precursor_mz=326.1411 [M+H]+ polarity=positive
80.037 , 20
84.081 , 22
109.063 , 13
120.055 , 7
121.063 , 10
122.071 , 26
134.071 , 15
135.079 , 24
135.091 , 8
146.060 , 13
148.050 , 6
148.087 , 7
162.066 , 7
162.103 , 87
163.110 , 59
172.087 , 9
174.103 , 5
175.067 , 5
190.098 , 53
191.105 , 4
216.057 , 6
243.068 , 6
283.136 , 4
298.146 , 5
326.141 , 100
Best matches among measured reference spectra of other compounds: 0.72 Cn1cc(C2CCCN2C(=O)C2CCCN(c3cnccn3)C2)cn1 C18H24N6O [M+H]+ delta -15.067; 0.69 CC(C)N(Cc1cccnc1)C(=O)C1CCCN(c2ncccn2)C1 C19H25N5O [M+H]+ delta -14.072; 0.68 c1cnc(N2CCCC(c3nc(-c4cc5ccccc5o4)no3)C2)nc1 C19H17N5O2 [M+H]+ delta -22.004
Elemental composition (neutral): C17H16FN5O
Peak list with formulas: 163.110 C9H13N3+; 162.103 C9H12N3+; 135.079 C7H9N3+; 122.071 C6H8N3+; 84.081 C5H10N+
Contained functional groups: benzene ring, piperidine, pyrimidine, aryl fluoride
Deduced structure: Fc1ccccc1-c1noc(-c2cncnc2N2CCCCC2)n1
Which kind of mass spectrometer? Orbitrap ID-X
CE: NCE 45%
